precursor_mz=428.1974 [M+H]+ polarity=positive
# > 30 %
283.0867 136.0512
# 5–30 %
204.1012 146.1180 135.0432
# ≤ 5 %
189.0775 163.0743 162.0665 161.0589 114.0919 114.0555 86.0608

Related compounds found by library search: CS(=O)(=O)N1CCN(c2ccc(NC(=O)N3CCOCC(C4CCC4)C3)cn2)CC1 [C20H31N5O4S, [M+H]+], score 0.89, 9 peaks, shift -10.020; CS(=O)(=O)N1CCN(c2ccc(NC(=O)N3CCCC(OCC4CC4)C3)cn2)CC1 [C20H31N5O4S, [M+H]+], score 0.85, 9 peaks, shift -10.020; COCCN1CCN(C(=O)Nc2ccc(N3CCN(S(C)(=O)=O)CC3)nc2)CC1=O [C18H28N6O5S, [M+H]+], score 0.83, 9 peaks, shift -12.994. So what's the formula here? C18H29N5O5S. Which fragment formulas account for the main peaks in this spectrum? 283.0867 C11H15N4O3S+; 146.1180 C7H16NO2+; 136.0512 C6H6N3O+. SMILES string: COCCC1COCCN1C(=O)Nc1ccc(N2CCN(S(C)(=O)=O)CC2)nc1. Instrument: Bruker timsTOF Pro 2. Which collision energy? 40 eV. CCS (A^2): 204.2.
